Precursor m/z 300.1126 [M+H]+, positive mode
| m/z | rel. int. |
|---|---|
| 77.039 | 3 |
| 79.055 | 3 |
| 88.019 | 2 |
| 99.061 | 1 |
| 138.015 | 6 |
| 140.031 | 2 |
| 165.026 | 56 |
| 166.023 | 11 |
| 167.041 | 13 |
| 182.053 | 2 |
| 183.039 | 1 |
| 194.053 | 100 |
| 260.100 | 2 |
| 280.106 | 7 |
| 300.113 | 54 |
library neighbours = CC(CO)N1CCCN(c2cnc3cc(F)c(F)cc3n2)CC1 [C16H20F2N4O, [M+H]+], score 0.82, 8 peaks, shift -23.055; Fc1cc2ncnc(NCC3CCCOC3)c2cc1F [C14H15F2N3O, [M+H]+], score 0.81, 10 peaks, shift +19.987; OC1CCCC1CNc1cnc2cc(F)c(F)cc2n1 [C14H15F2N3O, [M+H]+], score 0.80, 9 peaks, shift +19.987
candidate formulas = C14H13F4N3 (+2.6 ppm), C16H14FN3O2 (-5.6 ppm), C7H16F2N7O2P (-6.0 ppm), C11H20ClF2N3S (+6.3 ppm); 35 CHNOPSFCl formulas within 10 ppm
formula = C14H13F4N3
fragments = 280.106 C14H13F3N3+, 194.053 C9H6F2N3+, 167.041 C8H5F2N2+, 165.026 C8H3F2N2+
smiles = Fc1cc2ncc(NCC3CCCC3(F)F)nc2cc1F
instrument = Bruker timsTOF Pro 2
collision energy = stepped 20/40/60 eV
ccs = 161.2
